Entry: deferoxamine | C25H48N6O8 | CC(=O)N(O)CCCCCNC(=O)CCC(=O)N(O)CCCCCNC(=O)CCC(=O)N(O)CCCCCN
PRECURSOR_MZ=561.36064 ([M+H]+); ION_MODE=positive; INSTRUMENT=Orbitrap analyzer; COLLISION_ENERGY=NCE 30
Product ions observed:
minor (<5%): [102.09139 [C5H12NO+],119.11803 [C5H15N2O+],144.10200 [C7H14NO2+],165.10255 [C9H13N2O+],283.12943 [C13H19N2O5+],443.25021 [C20H35N4O7+]]
intermediate (5-30%): [84.08073 [C5H10N+],183.11319 [C9H15N2O2+],361.24481 [C16H33N4O5+],401.23990 [C18H33N4O6+],561.36047 [C25H49N6O8+]]
dominant (>30%): [201.12370 [C9H17N2O3+],243.13432 [C11H19N2O4+],319.23456 [C14H31N4O4+]]
